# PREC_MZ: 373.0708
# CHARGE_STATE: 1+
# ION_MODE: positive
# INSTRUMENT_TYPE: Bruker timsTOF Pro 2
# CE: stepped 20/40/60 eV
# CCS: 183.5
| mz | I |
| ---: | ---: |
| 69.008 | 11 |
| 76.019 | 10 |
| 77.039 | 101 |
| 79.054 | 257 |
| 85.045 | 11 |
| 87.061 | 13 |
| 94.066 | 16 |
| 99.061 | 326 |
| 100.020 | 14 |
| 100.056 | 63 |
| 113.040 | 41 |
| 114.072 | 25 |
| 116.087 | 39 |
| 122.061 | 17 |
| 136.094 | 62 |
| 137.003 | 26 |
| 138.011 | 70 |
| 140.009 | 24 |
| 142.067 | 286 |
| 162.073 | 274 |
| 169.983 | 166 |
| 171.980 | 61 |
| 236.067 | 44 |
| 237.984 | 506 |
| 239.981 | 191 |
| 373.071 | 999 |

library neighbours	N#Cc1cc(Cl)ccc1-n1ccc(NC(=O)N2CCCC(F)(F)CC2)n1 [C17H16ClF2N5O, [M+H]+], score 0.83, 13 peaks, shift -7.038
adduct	[M+H]+
formula	C15H15ClF2N4OS
precursor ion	C15H16ClF2N4OS+
fragments	237.984 C9H5ClN3OS+, 162.073 C7H10F2NO+, 142.067 C7H9FNO+, 99.061 C6H8F+, 79.054 C6H7+
smiles	O=C(Nc1nc(-c2ccccc2Cl)ns1)N1CCCC(F)(F)CC1
